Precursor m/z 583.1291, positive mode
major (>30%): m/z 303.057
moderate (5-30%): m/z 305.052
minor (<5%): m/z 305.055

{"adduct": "[2M+Na]+", "formula": "C13H16N2OS2", "instrument": "Bruker timsTOF Pro 2", "collision_energy": "20 eV"}
